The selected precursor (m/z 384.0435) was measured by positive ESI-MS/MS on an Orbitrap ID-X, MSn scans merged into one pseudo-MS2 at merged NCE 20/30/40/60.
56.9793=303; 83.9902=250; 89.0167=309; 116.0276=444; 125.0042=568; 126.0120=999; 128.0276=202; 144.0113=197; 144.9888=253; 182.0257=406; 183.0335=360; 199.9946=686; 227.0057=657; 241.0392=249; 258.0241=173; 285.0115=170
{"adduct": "[M+H]+", "formula": "C13H13N5O5S2", "fragments": "227.0057 C7H7N4OS2+; 126.0120 C4H4N3S+; 125.0042 C4H3N3S+", "groups": "carboxylic acid; amide; lactam; thioether; thiazole", "smiles": "CON=C(C(=O)NC1C(=O)N2C(C(=O)O)=CCSC12)c1csc(N)n1", "name": "ceftizoxime"}
